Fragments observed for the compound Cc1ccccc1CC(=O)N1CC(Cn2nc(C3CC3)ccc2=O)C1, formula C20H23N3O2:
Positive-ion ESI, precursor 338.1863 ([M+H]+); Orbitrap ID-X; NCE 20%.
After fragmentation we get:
70.0647 <13> [C4H8N+];
105.0693 <2> [C8H9+];
110.0478 <3> [C5H6N2O+];
137.0705 <9> [C7H9N2O+];
177.1020 <3> [C10H13N2O+];
189.1020 <28> [C11H13N2O+];
202.1225 <12> [C13H16NO+];
206.1285 <10> [C11H16N3O+];
207.1127 <24>;
338.1860 <100> [C20H24N3O2+]
